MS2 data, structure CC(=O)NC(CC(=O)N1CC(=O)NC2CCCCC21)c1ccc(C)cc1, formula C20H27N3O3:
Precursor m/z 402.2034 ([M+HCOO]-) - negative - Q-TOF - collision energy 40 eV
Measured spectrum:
{{297.160, 58},{269.170, 2},{203.120, 2},{195.114, 100},{160.077, 5},{153.103, 25},{136.077, 3},{115.053, 2},{98.023, 6}}
CCS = 194.8
